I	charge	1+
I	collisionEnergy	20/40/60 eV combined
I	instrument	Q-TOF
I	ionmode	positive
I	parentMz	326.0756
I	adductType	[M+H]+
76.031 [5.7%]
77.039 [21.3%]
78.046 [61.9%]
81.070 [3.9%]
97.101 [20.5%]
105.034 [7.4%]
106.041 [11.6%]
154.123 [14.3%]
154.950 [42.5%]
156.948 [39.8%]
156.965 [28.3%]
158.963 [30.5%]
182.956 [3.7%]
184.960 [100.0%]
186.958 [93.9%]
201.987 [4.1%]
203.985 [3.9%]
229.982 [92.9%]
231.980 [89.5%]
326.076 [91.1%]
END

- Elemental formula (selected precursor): C15H21BrNO2+
- For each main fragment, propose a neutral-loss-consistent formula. 229.982 C8H9BrNO2+, 184.960 C7H6BrO+, 78.046 C6H6+
- What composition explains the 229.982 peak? C8H9BrNO2+
- Neutral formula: C15H20BrNO2
- SMILES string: CC1CCC(NC(=O)COc2ccccc2Br)CC1
- Title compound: 2-(2-bromophenoxy)-N-(4-methylcyclohexyl)acetamide
